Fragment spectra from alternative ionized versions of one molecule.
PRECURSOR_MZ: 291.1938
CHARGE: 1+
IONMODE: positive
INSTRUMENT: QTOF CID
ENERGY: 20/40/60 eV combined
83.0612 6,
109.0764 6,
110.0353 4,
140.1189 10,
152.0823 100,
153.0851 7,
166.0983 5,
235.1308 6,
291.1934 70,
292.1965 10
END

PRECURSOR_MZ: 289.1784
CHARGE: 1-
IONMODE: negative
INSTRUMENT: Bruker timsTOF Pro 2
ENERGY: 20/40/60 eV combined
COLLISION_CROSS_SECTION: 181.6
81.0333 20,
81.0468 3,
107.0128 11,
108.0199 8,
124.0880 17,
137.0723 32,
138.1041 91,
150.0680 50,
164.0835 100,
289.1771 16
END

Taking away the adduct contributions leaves 290.1865 from 291.1938 as [M+H]+, 290.1857 from 289.1784 as [M-H]-.
Question: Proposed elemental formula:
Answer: C14H22N6O
Question: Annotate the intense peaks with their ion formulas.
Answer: from the [M-H]- precursor, 164.0835 C8H10N3O-, 150.0680 C7H8N3O-, 138.1041 C7H12N3-, 137.0723 C7H9N2O-, 124.0880 C6H10N3-
Question: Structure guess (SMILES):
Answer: Cc1nn(C)c(C)c1NC(=O)Nc1cnn(CC(C)C)c1
